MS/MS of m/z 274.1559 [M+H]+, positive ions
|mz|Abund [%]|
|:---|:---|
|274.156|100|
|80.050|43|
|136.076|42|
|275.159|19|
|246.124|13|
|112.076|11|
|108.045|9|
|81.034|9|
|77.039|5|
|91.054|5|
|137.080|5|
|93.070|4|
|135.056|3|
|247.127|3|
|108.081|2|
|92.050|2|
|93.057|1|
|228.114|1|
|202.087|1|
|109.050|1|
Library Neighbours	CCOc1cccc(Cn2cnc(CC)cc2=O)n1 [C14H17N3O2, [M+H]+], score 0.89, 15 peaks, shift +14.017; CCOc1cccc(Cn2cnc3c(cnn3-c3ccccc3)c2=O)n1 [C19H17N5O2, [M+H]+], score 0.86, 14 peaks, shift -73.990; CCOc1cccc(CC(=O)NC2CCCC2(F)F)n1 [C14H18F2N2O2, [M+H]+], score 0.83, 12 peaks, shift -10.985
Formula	C15H19N3O2
Fragments	246.124 C13H16N3O2+, 136.076 C8H10NO+, 108.045 C6H6NO+, 80.050 C5H6N+, 77.039 C6H5+
Name	3-[(6-ethoxypyridin-2-yl)methyl]-6-(propan-2-yl)-3,4-dihydropyrimidin-4-one
Smiles	CCOc1cccc(Cn2cnc(C(C)C)cc2=O)n1
Instrument	Bruker timsTOF Pro 2
Collision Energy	stepped 20/40/60 eV
Ccs	165.4
